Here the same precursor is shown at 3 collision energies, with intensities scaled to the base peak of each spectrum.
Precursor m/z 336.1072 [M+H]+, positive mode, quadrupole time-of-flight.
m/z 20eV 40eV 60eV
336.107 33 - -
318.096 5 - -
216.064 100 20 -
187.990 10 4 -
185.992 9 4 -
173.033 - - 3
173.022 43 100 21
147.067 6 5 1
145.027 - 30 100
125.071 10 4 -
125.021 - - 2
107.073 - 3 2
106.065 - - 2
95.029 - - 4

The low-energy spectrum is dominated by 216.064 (C10H9F3NO+), the high-energy spectrum by 145.027 (C7H4F3+).
Major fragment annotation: 216.064 C10H9F3NO+; 173.022 C8H4F3O+; 145.027 C7H4F3+
Identify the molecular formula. C15H12F3N5O
Identify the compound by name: N-{2-[(3-cyanopyrazin-2-yl)amino]ethyl}-4-(trifluoromethyl)benzamide
Structure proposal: N#Cc1nccnc1NCCNC(=O)c1ccc(C(F)(F)F)cc1
